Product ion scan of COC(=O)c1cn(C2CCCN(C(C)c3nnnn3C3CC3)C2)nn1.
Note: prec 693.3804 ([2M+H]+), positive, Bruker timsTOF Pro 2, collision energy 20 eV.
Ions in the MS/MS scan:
347.194 100
237.136 49
220.157 4
110.096 3
